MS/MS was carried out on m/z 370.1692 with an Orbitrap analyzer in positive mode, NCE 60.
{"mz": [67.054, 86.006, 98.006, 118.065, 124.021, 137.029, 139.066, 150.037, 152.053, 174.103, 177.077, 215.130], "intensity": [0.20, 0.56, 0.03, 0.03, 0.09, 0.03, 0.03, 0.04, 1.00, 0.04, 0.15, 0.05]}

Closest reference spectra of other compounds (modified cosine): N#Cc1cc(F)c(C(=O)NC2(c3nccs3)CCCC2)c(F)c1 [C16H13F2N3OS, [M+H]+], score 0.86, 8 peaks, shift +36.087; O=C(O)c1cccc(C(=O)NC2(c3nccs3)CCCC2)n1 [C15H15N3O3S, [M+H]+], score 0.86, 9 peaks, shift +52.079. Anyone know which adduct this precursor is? [M+H]+. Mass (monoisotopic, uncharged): 369.1623. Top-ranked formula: C19H23N5OS. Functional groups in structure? amide; pyridine; pyrazole; thiazole. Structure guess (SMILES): c1(C2(NC(=O)c3cc(C)nc4c3cnn4C(C)C)CCCC2)nccs1. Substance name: 6-methyl-1-(propan-2-yl)-N-[1-(1,3-thiazol-2-yl)cyclopentyl]-1H-pyrazolo[3,4-b]pyridine-4-carboxamide.
